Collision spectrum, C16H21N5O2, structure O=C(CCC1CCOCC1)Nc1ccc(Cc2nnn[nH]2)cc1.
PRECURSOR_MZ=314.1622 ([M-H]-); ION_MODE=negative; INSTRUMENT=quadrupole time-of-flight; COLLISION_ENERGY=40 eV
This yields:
- High [above 30% of base peak]: 119.061 259.145 271.144
- Mid [5-30%]: 130.053 144.057 [C8H6N3-] 146.049 146.072 232.134 [C14H18NO2-]
